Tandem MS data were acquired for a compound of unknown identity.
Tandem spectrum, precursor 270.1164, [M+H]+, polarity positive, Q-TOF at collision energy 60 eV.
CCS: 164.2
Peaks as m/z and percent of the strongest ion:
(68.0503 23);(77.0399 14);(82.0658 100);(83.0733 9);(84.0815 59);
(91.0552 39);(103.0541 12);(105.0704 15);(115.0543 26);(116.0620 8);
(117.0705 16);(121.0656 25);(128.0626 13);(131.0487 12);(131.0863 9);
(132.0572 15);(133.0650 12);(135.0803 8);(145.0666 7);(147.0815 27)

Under [M+H]+, neutral M equals 270.1164 - 1.0073 = 269.1091 Da.
How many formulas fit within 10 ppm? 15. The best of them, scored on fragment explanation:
C11H13F2N5O +1.1 ppm, 98%
C13H17ClFN3 -1.4 ppm, 100%
C13H19NO3S +2.1 ppm, 100%
C8H14F3N5O2 -3.1 ppm, 97%
On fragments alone C13H19NO3S and C13H17ClFN3 are a draw. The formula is C13H19NO3S (+2.1 ppm, RDBE 5).
Interpreting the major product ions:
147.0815 C10H11O+, loss of C3H9NO2S
121.0656 C8H9O+, loss of C5H11NO2S
115.0543 C9H7+, loss of C4H13NO3S
91.0552 C7H7+, loss of C6H13NO3S; benzyl/tropylium
84.0815 C5H10N+, loss of C8H10O3S; tetrahydropyridinium (piperidine type)
82.0658 C5H8N+, loss of C8H12O3S
68.0503 C4H6N+, loss of C9H14O3S
Matched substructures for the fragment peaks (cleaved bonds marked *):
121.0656 *C(*)c1ccc(OC)cc1
84.0815 *C1CCN(*)CC1
82.0658 *C1CCN(*)CC1
The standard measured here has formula C13H19NO3S and structure COc1ccc(C2CCN(S(C)(=O)=O)CC2)cc1.
